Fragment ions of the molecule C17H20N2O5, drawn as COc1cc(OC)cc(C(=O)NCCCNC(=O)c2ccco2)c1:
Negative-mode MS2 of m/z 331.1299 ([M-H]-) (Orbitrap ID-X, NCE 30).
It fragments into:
large [over 30%]: 41.998. medium [5 to 30%]: 331.129 263.103 67.018. small [up to 5%]: 180.065.
